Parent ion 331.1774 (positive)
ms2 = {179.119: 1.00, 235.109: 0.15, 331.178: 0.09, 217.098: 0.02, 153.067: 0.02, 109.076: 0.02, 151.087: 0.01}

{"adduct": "[M+H]+", "neutral_mass": "330.1692", "formula": "C17H22N4O3", "precursor_ion": "C17H23N4O3+", "groups": "amide; pyridine; pyrazole", "smiles": "CCn1cc(C2OCCCC2NC(=O)c2ccn(C)c(=O)c2)cn1", "instrument": "Bruker timsTOF Pro 2", "collision_energy": "20 eV", "ccs": "177.8"}
